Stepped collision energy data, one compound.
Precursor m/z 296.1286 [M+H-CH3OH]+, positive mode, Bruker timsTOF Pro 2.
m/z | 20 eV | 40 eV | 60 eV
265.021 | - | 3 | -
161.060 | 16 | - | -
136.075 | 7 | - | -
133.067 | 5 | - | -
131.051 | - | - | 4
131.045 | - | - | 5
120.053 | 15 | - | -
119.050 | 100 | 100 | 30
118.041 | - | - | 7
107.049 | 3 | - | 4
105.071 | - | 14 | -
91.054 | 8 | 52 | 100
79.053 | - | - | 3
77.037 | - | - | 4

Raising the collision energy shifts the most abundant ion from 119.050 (C8H7O+) to 91.054 (C7H7+).
Fragments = 161.060 C10H9O2+, 119.050 C8H7O+, 105.071 C8H9+, 91.054 C7H7+
Formula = C19H21NO4
Smiles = COC(=O)C(CNC(=O)c1ccccc1C)Cc1ccc(O)cc1
